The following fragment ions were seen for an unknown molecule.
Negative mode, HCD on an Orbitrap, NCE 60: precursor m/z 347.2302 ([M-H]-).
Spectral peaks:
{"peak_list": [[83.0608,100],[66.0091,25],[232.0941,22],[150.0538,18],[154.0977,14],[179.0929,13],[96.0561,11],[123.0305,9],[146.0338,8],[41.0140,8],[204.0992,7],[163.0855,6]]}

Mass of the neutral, [M-H]- basis: 347.2302 + 1.0073 = 348.2375 Da
Entry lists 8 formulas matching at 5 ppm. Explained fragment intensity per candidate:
C15H32N4O5 +0.6 ppm, 58%
C16H36N4S2 -1.9 ppm, 75%
C16H28N8O -3.2 ppm, 100%
C18H31F3N2O -3.9 ppm, 60%
C16H33FN4OS +4.5 ppm, 66%
m/z 154.0977: C7H12N3O- (C16H28N8O); unassigned (C16H36N4S2).
C16H28N8O (-3.2 ppm, RDBE 7) gives the best fit to the product ions.
Sub-formulas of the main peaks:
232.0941 C9H10N7O-, loss of C7H17N
204.0992 C8H10N7-, loss of C8H17NO
154.0977 C7H12N3O-, loss of C9H15N5
96.0561 C4H6N3-, loss of C12H21N5O
41.0140 CHN2-, loss of C15H26N6O
The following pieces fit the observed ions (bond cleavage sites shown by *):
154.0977 *N(C#N)CC(=O)N(CC)CC
Annotation: CCN(CC)C(=O)CN(C#N)c1nc(NC(C)C)nc(NC(C)C)n1, C16H28N8O
